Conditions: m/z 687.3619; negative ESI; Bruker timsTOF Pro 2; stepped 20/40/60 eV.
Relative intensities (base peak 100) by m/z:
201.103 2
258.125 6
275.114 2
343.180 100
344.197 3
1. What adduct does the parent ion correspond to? [2M-H]-
2. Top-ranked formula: C18H24N4O3
3. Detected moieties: amide, benzene ring, imidazole
4. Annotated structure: C(=O)(c1ccc2c(c1)[nH]c(=O)n2C1CCCC1)N(C)CCC(=O)NC
5. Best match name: 3-[1-(1-cyclopentyl-2-oxo-2,3-dihydro-1H-1,3-benzodiazol-5-yl)-N-methylformamido]-N-methylpropanamide
